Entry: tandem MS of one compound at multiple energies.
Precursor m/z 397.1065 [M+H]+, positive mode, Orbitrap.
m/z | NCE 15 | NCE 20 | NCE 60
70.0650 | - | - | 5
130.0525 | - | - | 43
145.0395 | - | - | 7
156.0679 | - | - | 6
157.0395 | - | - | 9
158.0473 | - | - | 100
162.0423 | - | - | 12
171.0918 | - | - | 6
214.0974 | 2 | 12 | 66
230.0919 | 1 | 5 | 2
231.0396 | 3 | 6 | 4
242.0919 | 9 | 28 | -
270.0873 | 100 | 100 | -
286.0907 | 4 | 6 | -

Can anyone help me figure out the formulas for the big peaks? 270.0873 C14H12N3O3+, 242.0919 C13H12N3O2+, 214.0974 C12H12N3O+, 130.0525 C8H6N2+. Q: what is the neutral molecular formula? C20H17ClN4O3. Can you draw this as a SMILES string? O=C(Cn1c(=O)cnc2cc(C(=O)NC3CC3)ccc21)Nc1ccc(Cl)cc1.
